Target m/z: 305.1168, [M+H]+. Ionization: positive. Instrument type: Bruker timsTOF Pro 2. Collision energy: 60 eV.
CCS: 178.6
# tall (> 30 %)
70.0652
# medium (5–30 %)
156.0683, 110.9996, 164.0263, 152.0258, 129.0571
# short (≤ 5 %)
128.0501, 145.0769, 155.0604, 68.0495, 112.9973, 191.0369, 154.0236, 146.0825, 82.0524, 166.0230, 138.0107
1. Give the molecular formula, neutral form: C15H17ClN4O
2. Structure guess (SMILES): c1cc(Cl)cc(-n2ncc(NC(=O)C3CCCN3)c2C)c1
3. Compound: N-[1-(3-chlorophenyl)-5-methyl-1H-pyrazol-4-yl]pyrrolidine-2-carboxamide
